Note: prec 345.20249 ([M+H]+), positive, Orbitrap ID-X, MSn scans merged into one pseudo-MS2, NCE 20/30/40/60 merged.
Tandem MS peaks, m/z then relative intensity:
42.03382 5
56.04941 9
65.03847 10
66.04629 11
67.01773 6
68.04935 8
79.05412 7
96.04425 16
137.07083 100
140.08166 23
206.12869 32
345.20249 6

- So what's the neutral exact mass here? 344.1961
- Which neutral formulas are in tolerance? C22H26F2O (+0.1 ppm), C17H32N2OS2 (-1.1 ppm), C17H24N6O2 (-2.5 ppm), C10H29N6O5P (+4.4 ppm); 19 CHNOPSFCl formulas within 5 ppm
- Elemental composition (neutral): C17H24N6O2
- Annotate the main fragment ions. 206.12869 C11H16N3O+; 140.08166 C6H10N3O+; 137.07083 C7H9N2O+; 96.04425 C5H6NO+; 56.04941 C3H6N+
- Molecular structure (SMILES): Cc1nn(C)c(C)c1C(=O)N1CCC(Oc2ccc(N(C)C)nn2)C1
